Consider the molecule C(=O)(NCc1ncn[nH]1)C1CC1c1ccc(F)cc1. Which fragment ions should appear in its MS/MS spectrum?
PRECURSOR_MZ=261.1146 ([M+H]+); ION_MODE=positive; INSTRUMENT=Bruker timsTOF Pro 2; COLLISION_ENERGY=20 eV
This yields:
minor [below 5%]: 82.041, 173.052 | moderate [5-30%]: 99.068 [C3H7N4+], 135.061 [C9H8F+], 145.046 [C10H6F+], 261.115 [C13H14FN4O+], 243.105 [C13H12FN4+] | major [above 30% of base peak]: 163.056 [C10H8FO+]
